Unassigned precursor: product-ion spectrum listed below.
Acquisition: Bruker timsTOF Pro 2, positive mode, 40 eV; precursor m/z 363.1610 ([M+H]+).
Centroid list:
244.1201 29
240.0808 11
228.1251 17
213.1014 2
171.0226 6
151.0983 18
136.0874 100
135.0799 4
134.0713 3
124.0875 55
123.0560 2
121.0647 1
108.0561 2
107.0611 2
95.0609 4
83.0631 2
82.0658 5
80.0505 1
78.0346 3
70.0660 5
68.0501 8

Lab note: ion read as [M+H]+, so M = 363.1610 - 1.0073 = 362.1537 Da.
We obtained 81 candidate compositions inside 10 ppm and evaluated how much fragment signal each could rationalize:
C13H23FN6O3S +0.2 ppm, 99%
C11H17F3N10O -0.5 ppm, 99%
C16H19F5N4 +2.0 ppm, 99%
C14H16F2N10 +2.7 ppm, 99%
C16H22N6O2S +3.4 ppm, 99%
The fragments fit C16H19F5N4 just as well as C16H22N6O2S, but the true formula is C16H22N6O2S (+3.4 ppm, RDBE 9).
Product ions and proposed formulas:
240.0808 C10H14N3O2S+, loss of C6H9N3
228.1251 C12H14N5+, loss of C4H9NO2S
171.0226 C6H7N2O2S+, loss of C10H16N4
151.0983 C7H11N4+, loss of C9H12N2O2S
136.0874 C7H10N3+, loss of C9H13N3O2S
124.0875 C6H10N3+, loss of C10H13N3O2S
95.0609 C5H7N2+, loss of C11H16N4O2S
70.0660 C4H8N+, loss of C12H15N5O2S; pyrrolinium (proline/pyrrolidine immonium)
68.0501 C4H6N+, loss of C12H17N5O2S
Suggested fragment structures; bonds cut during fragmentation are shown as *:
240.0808 *CNc1ccc(S(=O)(=O)N2CCCC2)cn1
228.1251 *c1ccc(NCc2nnc(C3CC3)n2C)nc1
171.0226 *CNc1ccc(S(*)(=O)=O)cn1
151.0983 *NCc1nnc(C2CC2)n1C
Output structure Cn1c(CNc2ccc(S(=O)(=O)N3CCCC3)cn2)nnc1C1CC1, formula C16H22N6O2S.
